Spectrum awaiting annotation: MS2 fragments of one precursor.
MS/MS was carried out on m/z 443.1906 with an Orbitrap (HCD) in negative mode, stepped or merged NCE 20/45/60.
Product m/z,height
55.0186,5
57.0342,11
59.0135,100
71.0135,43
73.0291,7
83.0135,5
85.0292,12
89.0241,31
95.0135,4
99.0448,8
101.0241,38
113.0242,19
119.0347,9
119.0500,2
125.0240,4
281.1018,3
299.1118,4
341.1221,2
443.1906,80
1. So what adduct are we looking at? [M-H]-
2. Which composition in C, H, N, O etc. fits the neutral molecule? C21H32O10
3. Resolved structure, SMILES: CC(C=CC1(O)C2(C)COC1(C)CC(OC1OC(CO)C(O)C(O)C1O)C2)=CC(=O)O
